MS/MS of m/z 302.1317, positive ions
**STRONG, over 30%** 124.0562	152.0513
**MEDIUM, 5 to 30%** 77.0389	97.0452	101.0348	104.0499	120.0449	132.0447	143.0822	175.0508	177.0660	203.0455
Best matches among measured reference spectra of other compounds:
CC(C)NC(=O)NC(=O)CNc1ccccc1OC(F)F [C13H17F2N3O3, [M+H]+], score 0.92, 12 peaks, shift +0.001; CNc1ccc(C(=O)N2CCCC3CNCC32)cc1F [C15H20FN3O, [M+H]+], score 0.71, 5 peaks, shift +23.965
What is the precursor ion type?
[M+H]+
So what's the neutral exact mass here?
301.1238
Candidate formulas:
C13H17F2N3O3 (+2.1 ppm), C17H20NO2P (+4.2 ppm), C13H20ClF4N (+7.9 ppm); 32 CHNOPSFCl formulas within 10 ppm
What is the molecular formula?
C13H17F2N3O3
Indicative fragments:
77.0389 = phenyl
Translate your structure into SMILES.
CCCNC(=O)NC(=O)CNc1ccccc1OC(F)F
Proper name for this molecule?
1-(2-{[2-(difluoromethoxy)phenyl]amino}acetyl)-3-propylurea
Instrument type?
Bruker timsTOF Pro 2
Energy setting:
40 eV
CCS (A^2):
169.1
